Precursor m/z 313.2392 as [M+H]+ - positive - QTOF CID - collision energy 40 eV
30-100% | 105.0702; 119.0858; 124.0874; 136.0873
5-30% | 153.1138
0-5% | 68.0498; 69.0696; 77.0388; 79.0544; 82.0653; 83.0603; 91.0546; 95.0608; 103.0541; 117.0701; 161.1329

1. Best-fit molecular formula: C19H28N4
2. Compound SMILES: Cc1ccccc1C(NCc1nnc(C2CC2)n1C)C(C)(C)C
